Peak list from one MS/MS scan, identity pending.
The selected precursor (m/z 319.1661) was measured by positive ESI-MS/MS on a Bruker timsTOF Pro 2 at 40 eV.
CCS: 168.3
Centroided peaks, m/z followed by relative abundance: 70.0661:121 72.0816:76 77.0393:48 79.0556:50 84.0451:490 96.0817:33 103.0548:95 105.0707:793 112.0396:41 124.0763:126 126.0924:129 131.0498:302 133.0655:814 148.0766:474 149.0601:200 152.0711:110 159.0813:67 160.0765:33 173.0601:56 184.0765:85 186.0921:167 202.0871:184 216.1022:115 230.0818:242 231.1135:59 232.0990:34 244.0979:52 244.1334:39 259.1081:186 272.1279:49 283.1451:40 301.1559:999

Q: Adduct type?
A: [M+H]+
Q: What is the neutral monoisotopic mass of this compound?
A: 318.1580
Q: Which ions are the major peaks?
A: 301.1559 C17H21N2O3+, 230.0818 C13H12NO3+, 149.0601 C9H9O2+, 148.0766 C9H10NO+, 133.0655 C9H9O+, 131.0498 C9H7O+, 105.0707 C8H9+, 84.0451 C4H6NO+
Q: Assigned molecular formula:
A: C17H22N2O4
Q: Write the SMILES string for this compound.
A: CC(C)N1CC(C(=O)NCCc2cccc(C(=O)O)c2)CC1=O
